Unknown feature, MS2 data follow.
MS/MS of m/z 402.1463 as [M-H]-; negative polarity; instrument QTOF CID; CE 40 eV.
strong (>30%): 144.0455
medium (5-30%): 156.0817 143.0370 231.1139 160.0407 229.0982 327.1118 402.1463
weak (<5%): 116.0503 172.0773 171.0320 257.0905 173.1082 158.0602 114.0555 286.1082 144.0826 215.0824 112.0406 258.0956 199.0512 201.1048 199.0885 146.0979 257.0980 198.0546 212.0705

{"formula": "C23H21N3O4", "smiles": "O=C1COCC(CC2CN(C(=O)c3c[nH]c(=O)c4ccccc34)c3ccccc32)N1", "name": "4-{3-[(5-oxomorpholin-3-yl)methyl]-2,3-dihydro-1H-indole-1-carbonyl}-1,2-dihydroisoquinolin-1-one"}
